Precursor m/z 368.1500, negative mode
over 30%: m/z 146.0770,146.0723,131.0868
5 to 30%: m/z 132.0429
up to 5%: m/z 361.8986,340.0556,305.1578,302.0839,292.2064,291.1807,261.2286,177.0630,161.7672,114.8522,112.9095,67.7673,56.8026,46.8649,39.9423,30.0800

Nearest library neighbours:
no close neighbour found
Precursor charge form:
[M-H]-
Possible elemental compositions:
C11H21F2N7O5 (+0.1 ppm), C21H23NO5 (-0.9 ppm), C10H24F4N5O3P (+5.4 ppm), C19H28FNOS2 (-6.4 ppm); 68 CHNOPSFCl formulas within 10 ppm
Give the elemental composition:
C21H23NO5
Q: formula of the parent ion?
C21H22NO5-
Structure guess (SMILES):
COc1cc(C2(C(=O)NCc3ccc(C(=O)O)c(OC)c3)CC2)ccc1C
Which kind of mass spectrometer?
Bruker timsTOF Pro 2
Collision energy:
40 eV
CCS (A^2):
197.4
